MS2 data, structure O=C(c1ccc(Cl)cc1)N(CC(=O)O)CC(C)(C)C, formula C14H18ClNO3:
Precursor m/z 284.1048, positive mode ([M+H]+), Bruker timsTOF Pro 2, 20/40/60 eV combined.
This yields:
strong (>30%): 111.000 138.996
medium (5-30%): 75.024 100.113
weak (<5%): 74.016
CCS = 165.2
